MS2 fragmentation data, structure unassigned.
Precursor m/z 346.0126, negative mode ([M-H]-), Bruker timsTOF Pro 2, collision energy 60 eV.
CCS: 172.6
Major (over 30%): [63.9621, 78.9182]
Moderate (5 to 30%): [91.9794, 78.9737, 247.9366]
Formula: C13H18BrNO3S
Smiles: O=S(=O)(Cc1ccc(Br)cc1)NCC1(O)CCCC1
Name: 1-(4-bromophenyl)-N-[(1-hydroxycyclopentyl)methyl]methanesulfonamide
